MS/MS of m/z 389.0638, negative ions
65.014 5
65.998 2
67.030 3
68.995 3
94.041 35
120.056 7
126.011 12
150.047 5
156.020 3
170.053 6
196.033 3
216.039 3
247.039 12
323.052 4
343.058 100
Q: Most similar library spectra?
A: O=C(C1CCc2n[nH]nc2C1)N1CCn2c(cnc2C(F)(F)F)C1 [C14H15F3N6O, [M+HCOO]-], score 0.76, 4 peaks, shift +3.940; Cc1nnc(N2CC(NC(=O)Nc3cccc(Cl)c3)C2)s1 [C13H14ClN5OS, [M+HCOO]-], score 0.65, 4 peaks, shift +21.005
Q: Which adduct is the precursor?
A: [M+HCOO]-
Q: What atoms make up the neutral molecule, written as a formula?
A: C14H12ClF3N4O
Q: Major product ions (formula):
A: 343.058 C14H11ClF3N4O-; 323.052 C14H10ClF2N4O-; 247.039 C11H8ClN4O-; 170.053 C7H6F2N3-; 150.047 C7H5FN3-; 120.056 C6H6N3-; 94.041 C4H4N3-; 65.014 C3HN2-
Q: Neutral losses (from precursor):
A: CH2O2 (formic acid from the adduct) to 343.058
Q: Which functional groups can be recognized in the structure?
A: amide, benzene ring, pyrazole, trifluoromethyl, aryl chloride
Q: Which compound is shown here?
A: N-(4-chlorophenyl)-7-(trifluoromethyl)-4H,5H,6H,7H-pyrazolo[1,5-a]pyrimidine-3-carboxamide
Q: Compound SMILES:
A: O=C(Nc1ccc(Cl)cc1)c1cnn2c1NCCC2C(F)(F)F
Q: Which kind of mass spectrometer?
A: Orbitrap ID-X, MSn scans merged into one pseudo-MS2
Q: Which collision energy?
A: merged NCE 15/20/40/60
